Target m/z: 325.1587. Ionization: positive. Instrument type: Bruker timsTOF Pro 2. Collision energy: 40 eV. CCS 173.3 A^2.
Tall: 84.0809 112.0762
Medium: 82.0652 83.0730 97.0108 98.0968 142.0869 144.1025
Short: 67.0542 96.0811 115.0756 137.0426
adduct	[M+H]+
formula	C16H24N2O3S
groups	ester, methoxy, urea, pyrrolidine, thiophene
smiles	COC(=O)C1(C)CCN(C(=O)NCC(C)Cc2cccs2)C1
